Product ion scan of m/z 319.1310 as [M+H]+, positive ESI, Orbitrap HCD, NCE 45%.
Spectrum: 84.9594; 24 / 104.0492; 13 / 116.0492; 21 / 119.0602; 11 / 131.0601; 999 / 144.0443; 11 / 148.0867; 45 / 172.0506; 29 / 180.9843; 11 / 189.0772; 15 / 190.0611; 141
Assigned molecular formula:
C17H14N6O
Elucidated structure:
O=C(NCc1nc2ccccc2[nH]1)c1cc(-c2ccncc2)n[nH]1
